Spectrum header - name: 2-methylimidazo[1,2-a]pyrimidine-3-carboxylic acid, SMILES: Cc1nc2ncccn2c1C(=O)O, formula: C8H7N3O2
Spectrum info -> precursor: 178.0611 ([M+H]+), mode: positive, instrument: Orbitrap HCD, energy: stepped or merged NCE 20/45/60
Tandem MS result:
below 5%:
93.044 132.055
5-30%:
86.003 97.039 107.000 107.060 150.066
above 30% of base peak:
134.071 178.061
